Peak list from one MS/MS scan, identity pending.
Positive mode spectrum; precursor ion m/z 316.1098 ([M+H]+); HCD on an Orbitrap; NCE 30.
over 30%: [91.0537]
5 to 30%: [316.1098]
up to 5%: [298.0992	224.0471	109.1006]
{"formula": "C18H18ClNO2", "smiles": "O=C(O)C1CN(Cc2ccccc2)CC1c1ccc(Cl)cc1"}
